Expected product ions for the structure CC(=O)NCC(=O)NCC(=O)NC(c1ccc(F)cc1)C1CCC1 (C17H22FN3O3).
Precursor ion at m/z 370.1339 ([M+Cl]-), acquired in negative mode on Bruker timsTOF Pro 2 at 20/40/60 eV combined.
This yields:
370.134 = 0.27
334.156 = 1.00
292.146 = 0.18
235.125 = 0.34
Collision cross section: 186.4
